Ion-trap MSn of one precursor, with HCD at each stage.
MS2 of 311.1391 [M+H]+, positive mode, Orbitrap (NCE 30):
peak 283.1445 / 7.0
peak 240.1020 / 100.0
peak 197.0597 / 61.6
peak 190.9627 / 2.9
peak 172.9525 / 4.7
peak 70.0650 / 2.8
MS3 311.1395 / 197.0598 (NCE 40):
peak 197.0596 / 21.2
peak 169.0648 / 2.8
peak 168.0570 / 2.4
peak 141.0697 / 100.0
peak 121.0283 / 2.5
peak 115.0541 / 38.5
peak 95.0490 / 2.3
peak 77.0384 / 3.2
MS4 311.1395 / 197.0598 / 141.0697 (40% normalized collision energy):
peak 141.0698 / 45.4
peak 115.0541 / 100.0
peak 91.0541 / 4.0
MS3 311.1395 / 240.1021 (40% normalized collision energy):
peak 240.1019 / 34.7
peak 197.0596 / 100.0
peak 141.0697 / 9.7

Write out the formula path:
C18H19N2O3+, minus C5H10N2O gives C13H9O2+, minus C2O2 gives C11H9+
C18H19N2O3+, minus C3H5NO gives C15H14NO2+
formula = C18H18N2O3
smiles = c1(C(=O)N2CCNC(=O)C2C)ccc(Oc2ccccc2)cc1
